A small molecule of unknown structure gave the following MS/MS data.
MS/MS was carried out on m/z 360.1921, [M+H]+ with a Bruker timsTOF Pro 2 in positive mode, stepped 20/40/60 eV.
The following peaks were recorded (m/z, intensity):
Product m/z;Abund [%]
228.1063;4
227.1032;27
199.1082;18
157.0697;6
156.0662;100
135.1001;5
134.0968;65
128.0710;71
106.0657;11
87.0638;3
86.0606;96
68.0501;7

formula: C19H25N3O4
smiles: C(C)(=O)N1CC(O)CC1C(=O)NC(C)C(=O)N1c2ccccc2CC1C
